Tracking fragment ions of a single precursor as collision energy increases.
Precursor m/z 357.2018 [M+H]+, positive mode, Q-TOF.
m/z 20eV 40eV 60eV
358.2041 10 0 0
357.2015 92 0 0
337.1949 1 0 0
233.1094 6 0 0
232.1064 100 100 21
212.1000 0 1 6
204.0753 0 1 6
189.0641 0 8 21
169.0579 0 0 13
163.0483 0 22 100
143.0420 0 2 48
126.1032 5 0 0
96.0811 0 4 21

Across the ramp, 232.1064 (C10H13F3N3+) is the base peak at the low end and 163.0483 (C6H6F3N2+) at the high end.
fragments	232.1064 C10H13F3N3+, 189.0641 C8H8F3N2+, 169.0579 C8H7F2N2+, 163.0483 C6H6F3N2+, 143.0420 C6H5F2N2+, 96.0811 C6H10N+
formula	C16H23F3N6
smiles	CC(C)Cn1ncnc1CN1CCCC(c2ncc(C(F)(F)F)[nH]2)C1
